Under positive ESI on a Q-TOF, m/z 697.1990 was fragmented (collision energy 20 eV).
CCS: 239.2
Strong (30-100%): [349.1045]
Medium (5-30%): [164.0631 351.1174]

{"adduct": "[2M+H]+", "formula": "C15H11F3N6O", "rdbe": "12", "groups": "amide, aniline nitrogen, benzene ring, aryl fluoride", "smiles": "C(Nc1cc(-n2cnnn2)ccc1F)C(=O)Nc1cc(F)ccc1F"}
